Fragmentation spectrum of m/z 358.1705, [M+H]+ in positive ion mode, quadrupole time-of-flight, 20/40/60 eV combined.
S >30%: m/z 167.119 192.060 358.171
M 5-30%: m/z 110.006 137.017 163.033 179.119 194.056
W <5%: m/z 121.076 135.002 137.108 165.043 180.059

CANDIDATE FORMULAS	C18H23N5OS (+2.5 ppm), C15H27N5OS2 (-6.9 ppm), C11H24FN5O7 (-7.7 ppm), C15H19N9O2 (-8.3 ppm); 51 CHNOPSFCl formulas within 10 ppm
FORMULA	C18H23N5OS
PRECURSOR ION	C18H24N5OS+
FRAGMENTS	192.060 C9H10N3S+, 167.119 C9H15N2O+, 163.033 C8H7N2S+
SMILES	CCc1nc(NCC2CCOC2c2ccnn2CC)c2ccsc2n1
